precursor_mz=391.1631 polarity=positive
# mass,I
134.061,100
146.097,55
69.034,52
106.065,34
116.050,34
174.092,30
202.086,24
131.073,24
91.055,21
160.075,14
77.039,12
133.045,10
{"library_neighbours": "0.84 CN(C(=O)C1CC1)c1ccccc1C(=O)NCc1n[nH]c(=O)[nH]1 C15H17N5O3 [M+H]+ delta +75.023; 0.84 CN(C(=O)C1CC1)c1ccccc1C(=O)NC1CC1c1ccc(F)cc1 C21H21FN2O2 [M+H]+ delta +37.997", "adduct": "[M+H]+", "formula": "C21H21F3N2O2", "diagnostic_ions": "91.055 = benzyl/tropylium; 77.039 = phenyl", "groups": "amide, benzene ring, trifluoromethyl", "smiles": "O=C(C1CC1)N(C)c1ccccc1C(=O)NCCc1ccc(C(F)(F)F)cc1", "name": "2-(N-methylcyclopropaneamido)-N-{2-[4-(trifluoromethyl)phenyl]ethyl}benzamide", "instrument": "Bruker timsTOF Pro 2", "collision_energy": "60 eV", "ccs": "183.6"}
